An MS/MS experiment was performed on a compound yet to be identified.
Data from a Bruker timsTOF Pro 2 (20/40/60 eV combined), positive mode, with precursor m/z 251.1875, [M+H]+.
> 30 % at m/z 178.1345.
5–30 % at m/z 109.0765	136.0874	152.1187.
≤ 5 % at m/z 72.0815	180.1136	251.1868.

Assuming [M+H]+, what neutral mass results? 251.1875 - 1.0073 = 250.1802 Da.
Of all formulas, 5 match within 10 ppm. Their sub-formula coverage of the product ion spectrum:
C11H27N2O2P -3.2 ppm, 93%
C13H22N4O +3.4 ppm, 100%
C12H27ClN2O -3.9 ppm, 86%
We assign C13H22N4O, which fits the MS/MS peaks best (+3.4 ppm; RDBE = 5).
Fragment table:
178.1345 C10H16N3+, loss of C3H7NO
152.1187 C8H14N3+, loss of C5H9NO
136.0874 C7H10N3+, loss of C6H13NO
109.0765 C6H9N2+, loss of C7H14N2O
Cleaved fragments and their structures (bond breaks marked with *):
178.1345 *C1c2cnn(C)c2CCN1CCC
152.1187 *CN1CCc2c(cnn2C)C1*
136.0874 *C1c2cnn(C)c2CCN1*
109.0765 *CCc1c(*)cnn1C
Result: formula C13H22N4O, SMILES CCCN1CCc2c(cnn2C)C1C(=O)N(C)C
